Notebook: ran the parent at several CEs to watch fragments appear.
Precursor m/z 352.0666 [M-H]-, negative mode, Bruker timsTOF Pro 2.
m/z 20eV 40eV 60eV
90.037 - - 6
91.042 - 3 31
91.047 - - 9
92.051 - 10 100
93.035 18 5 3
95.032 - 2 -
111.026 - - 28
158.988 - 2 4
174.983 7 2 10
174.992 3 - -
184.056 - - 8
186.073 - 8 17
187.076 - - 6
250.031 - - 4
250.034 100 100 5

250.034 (C12H9FNO2S-) is most intense at low collision energy but is overtaken by 92.051 (C6H6N-) at high collision energy.
fragments: 250.034 C12H9FNO2S-, 111.026 C6H4FO-, 92.051 C6H6N-
formula: C16H16FNO5S
smiles: CC(O)CN(c1ccccc1)S(=O)(=O)c1ccc(F)c(C(=O)O)c1
